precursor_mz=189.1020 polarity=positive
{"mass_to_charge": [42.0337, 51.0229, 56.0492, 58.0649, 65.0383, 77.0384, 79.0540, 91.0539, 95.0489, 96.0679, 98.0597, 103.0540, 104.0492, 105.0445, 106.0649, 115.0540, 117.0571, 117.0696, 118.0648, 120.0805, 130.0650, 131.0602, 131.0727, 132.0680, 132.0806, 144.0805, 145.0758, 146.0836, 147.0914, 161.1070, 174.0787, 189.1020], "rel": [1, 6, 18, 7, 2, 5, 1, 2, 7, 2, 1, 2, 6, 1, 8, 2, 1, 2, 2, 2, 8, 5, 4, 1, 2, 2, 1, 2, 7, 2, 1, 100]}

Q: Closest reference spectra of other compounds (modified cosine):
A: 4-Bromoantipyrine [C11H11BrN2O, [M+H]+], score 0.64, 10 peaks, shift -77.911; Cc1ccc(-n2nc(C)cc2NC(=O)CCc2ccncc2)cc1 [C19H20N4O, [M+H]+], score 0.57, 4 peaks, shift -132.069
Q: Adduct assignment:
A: [M+H]+
Q: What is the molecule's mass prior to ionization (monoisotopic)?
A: 188.0950
Q: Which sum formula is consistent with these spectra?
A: C11H12N2O
Q: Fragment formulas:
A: 147.0914 C9H11N2+, 131.0602 C8H7N2+, 77.0384 C6H5+
Q: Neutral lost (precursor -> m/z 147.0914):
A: C2H2O
Q: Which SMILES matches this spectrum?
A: Cc1cc(=O)n(-c2ccccc2)n1C
Q: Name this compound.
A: antipyrine
Q: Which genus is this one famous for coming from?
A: Homo
Q: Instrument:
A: Orbitrap ID-X, MSn scans merged into one pseudo-MS2
Q: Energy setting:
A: merged NCE 20/40/45/60
